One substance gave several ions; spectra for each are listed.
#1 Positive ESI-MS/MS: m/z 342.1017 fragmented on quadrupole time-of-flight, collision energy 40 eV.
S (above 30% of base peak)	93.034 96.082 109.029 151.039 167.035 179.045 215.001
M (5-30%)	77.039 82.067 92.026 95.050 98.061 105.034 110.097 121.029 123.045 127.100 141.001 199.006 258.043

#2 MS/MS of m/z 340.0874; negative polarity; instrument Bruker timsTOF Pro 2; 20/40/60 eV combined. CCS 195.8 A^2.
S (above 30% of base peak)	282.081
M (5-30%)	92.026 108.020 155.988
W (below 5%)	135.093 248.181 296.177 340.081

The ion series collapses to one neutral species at 341.0944 from 342.1017 as [M+H]+, 341.0947 from 340.0874 as [M-H]-.
What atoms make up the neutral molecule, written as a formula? C15H19NO6S
Main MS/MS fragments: from the [M-H]- precursor, 282.081 C13H16NO4S-; 155.988 C6H4O3S-; 92.026 C6H4O-
Report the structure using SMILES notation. O=C(O)COc1ccc(S(=O)(=O)N2CCOCC3(CC3)C2)cc1
